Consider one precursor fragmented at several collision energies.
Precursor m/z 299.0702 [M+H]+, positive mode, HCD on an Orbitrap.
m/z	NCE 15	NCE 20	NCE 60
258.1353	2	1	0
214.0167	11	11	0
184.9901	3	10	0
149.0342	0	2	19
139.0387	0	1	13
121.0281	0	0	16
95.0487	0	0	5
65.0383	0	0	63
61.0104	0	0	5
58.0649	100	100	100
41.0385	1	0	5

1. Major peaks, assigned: 214.0167 C8H8NO4S+; 184.9901 C7H5O4S+; 121.0281 C7H5O2+; 58.0649 C3H8N+
2. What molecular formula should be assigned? C12H14N2O5S
3. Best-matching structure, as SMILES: O=C(CNS(=O)(=O)c1ccc(C(=O)O)cc1)NC1CC1
4. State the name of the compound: 4-{[(cyclopropylcarbamoyl)methyl]sulfamoyl}benzoic acid
